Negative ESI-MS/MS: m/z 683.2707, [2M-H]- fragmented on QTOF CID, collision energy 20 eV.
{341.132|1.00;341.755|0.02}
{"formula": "C16H20F2N2O4", "fragments": "341.132 C16H19F2N2O4-"}
